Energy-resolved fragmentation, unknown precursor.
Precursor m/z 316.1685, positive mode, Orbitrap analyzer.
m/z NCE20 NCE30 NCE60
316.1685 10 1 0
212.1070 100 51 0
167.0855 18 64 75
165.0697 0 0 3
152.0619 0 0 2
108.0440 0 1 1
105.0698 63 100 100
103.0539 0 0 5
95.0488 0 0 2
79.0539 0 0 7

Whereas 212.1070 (C14H14NO+) is the most intense fragment under gentle conditions, 105.0698 (C8H9+) prevails under harsh ones.
adduct	[M+H]+
fragments	212.1070 C14H14NO+; 167.0855 C13H11+; 105.0698 C8H9+
formula	C22H21NO
smiles	c1ccccc1-c1ccc(CC(=O)NC(C)c2ccccc2)cc1
